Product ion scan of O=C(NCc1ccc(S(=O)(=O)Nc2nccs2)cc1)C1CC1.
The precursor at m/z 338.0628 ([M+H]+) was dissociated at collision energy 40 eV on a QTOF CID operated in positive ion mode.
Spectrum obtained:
69.034: 10 / 89.040: 5 / 91.054: 9 / 100.009: 55 / 106.066: 15 / 122.060: 8 / 129.069: 5 / 146.061: 36 / 146.969: 11 / 154.031: 6 / 162.038: 26 / 163.075: 4 / 174.092: 8 / 189.049: 100 / 190.087: 4 / 191.044: 4
CCS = 174.9
